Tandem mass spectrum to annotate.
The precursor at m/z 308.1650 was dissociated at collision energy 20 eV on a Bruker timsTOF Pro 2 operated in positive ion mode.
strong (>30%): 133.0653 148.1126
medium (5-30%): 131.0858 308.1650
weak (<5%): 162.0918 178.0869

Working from [M+H]+: M = 308.1650 - 1.0073 = 307.1577 Da.
Considering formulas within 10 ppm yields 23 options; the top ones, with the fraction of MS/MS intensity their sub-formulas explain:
C13H21N7S -0.6 ppm, 63%
C20H21NO2 +1.6 ppm, 100%
C17H22FNO3 -2.1 ppm, 100%
C13H18FN7O +6.6 ppm, 97%
C17H25NO2S -9.4 ppm, 100%
Candidate C20H21NO2 preferred (+1.6 ppm, RDBE 11); candidates such as C17H22FNO3 achieve the same coverage only with more heteroatom kinds.
Observed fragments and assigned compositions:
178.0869 C10H12NO2+, loss of C10H10
148.1126 C10H14N+, loss of C10H8O2
133.0653 C9H9O+, loss of C11H13NO
131.0858 C10H11+, loss of C10H11NO2
Annotation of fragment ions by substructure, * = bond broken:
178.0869 *NC(=O)C1CCc2cccc(O)c21
148.1126 *NCC1(c2ccccc2)CC1
133.0653 *C1CCc2cccc(O)c21
131.0858 *CC1(c2ccccc2)CC1
So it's C(=O)(NCC1(c2ccccc2)CC1)C1CCc2cccc(O)c21, which fits C20H21NO2.
